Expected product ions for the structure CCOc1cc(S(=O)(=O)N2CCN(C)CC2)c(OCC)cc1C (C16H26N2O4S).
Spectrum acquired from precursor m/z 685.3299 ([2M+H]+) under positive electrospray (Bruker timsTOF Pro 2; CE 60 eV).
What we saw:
93.0682 46
99.0916 26 C5H11N2+
100.0973 30
151.0753 29 C9H11O2+
279.2070 24
343.1677 100 C16H27N2O4S+
